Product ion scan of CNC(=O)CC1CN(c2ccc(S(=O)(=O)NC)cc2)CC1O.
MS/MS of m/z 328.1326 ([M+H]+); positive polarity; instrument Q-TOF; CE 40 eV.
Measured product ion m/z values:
strong (>30%): 143.074 [C10H9N+] 237.070 [C11H13N2O2S+]
medium (5-30%): 98.061 [C5H8NO+] 155.074 156.081 [C11H10N+] 157.089 [C11H11N+] 160.077 [C10H10NO+] 184.077 [C12H10NO+] 249.124 251.086 [C12H15N2O2S+] 279.081 [C13H15N2O3S+]
weak (<5%): 176.071
Collision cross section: 180.8
